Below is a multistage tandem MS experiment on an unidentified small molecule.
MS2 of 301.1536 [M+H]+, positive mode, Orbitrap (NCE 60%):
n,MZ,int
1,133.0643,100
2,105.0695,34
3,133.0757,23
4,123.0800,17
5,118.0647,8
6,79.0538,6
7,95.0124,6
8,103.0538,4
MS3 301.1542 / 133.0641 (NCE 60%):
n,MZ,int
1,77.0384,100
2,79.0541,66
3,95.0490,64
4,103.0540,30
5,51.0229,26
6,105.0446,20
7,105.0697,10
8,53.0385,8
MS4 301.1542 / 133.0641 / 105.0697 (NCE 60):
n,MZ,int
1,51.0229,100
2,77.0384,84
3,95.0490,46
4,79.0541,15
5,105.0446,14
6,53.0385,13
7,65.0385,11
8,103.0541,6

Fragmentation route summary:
C17H21N2O3+, minus C8H12N2O2 gives C9H9O+, minus CO gives C8H9+
Q: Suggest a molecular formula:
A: C17H20N2O3
Q: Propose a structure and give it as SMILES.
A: Cc1ccc(C(=O)NCCCNC(=O)c2ccco2)cc1C
